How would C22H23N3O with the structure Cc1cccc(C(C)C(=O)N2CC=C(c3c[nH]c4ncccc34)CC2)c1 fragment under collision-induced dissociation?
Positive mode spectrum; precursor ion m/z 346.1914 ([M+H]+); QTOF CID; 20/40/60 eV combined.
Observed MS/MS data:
strong (>30%): 346.191 [C22H24N3O+] 171.092 [C11H11N2+]
medium (5-30%): 198.103 [C12H12N3+] 183.091 [C12H11N2+] 156.069 [C10H8N2+] 145.077 [C9H9N2+] 131.060 119.086 [C9H11+]
